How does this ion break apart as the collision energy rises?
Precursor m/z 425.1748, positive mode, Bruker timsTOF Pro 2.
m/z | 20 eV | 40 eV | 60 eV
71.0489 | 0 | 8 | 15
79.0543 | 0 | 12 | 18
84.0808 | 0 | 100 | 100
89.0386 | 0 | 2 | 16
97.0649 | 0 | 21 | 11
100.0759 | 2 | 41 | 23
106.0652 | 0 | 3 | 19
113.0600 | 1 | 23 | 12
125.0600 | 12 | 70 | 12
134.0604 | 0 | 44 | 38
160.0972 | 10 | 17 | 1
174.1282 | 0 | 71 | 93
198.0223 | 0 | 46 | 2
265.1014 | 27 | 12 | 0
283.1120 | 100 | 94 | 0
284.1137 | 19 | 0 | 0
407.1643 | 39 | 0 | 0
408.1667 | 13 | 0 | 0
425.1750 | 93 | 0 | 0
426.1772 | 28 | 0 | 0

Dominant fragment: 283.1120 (C13H19N2O3S+) at low energy, 84.0808 (C5H10N+) at high energy.
adduct	[M+H]+
formula	C20H28N2O6S
smiles	O=C(O)CC1(NC(=O)Cc2ccc(S(=O)(=O)N3CCCCC3)cc2)CCOCC1
